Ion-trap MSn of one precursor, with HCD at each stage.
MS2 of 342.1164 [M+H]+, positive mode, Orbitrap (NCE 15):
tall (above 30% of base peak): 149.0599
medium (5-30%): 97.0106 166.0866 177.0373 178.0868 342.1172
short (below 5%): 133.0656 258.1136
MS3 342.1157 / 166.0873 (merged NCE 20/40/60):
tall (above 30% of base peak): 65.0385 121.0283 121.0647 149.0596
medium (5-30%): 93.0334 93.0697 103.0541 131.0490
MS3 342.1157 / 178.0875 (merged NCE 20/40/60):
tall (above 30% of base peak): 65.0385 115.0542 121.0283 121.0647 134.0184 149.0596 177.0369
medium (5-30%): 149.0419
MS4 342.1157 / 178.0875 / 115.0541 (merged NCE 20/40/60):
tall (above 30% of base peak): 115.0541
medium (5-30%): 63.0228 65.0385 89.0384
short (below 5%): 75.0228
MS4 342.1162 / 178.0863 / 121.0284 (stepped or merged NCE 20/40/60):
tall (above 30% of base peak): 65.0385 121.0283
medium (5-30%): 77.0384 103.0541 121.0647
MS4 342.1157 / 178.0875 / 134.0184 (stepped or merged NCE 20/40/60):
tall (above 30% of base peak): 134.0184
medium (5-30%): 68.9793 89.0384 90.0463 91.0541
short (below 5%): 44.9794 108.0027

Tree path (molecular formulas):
C19H20NO3S+, minus C10H8OS gives C9H12NO2+
C19H20NO3S+, minus C9H8OS gives C10H12NO2+, minus CH5NO2 gives C9H7+
C19H20NO3S+, minus C9H8OS gives C10H12NO2+, minus C3H7N gives C7H5O2+
Question: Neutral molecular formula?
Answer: C19H19NO3S
Question: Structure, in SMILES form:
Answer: CCOc1ccccc1C(=O)N(Cc1ccoc1)Cc1cccs1
